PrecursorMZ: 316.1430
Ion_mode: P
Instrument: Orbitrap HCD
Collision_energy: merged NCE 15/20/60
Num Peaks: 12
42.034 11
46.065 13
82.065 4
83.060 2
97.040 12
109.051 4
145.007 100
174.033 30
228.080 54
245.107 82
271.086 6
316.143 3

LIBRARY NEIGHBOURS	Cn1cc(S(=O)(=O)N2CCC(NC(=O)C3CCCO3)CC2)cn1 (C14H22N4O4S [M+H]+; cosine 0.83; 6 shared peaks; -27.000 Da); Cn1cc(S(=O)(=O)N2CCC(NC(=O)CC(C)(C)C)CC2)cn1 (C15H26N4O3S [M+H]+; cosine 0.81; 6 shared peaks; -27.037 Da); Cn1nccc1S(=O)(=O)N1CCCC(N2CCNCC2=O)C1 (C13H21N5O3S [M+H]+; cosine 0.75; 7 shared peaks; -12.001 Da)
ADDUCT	[M+H]+
FORMULA	C12H21N5O3S
SMILES	CCNC(=O)NC1CCN(S(=O)(=O)c2cnn(C)c2)CC1
